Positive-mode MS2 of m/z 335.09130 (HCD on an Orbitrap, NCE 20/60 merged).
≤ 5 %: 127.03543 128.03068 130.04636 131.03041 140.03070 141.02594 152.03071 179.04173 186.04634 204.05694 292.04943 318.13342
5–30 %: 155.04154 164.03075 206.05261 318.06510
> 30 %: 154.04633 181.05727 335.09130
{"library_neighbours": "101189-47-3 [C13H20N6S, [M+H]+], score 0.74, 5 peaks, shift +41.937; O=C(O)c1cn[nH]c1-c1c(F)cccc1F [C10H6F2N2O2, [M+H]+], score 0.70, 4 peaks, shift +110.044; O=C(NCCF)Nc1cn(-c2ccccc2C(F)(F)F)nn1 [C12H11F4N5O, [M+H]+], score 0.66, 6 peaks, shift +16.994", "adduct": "[M+H]+", "neutral_mass": "334.0842", "formula": "C16H10F4N4", "fragments": "318.06510 C16H8F4N3+, 206.05261 C10H6F2N3+", "smiles": "Fc1cc(F)cc(Nc2ccnc(Nc3cc(F)cc(F)c3)n2)c1", "name": "N-[2-(3,5-difluoroanilino)-4-pyrimidinyl]-N-(3,5-difluorophenyl)amine"}
